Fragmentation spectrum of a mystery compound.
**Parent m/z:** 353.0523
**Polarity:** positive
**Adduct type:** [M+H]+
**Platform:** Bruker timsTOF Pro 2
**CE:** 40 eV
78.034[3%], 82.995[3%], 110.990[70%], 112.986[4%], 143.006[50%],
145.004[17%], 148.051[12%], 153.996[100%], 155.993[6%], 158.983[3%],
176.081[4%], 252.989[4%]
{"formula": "C16H14ClFN2O2S", "name": "N2-[(2-chloro-6-fluorophenyl)methyl]-N2-cyclopropylthiophene-2,5-dicarboxamide", "smiles": "NC(=O)c1ccc(C(=O)N(Cc2c(F)cccc2Cl)C2CC2)s1"}
